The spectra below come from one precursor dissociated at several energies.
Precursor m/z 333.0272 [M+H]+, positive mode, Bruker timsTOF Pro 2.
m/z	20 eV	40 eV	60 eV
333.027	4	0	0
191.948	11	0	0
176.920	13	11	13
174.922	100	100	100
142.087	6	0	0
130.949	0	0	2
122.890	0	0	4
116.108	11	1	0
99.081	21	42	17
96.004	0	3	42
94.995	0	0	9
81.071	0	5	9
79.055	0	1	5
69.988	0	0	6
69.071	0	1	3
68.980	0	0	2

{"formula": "C12H17BrN2O2S", "name": "3-[(4-bromothiophen-2-yl)methyl]-1-[(oxan-4-yl)methyl]urea", "smiles": "O=C(NCc1cc(Br)cs1)NCC1CCOCC1"}
